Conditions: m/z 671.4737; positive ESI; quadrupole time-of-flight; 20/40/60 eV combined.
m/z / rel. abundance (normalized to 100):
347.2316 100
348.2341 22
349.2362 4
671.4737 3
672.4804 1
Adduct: [2M+Na]+
Formula: C18H32N2O3
Precursor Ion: C36H64N4NaO6+
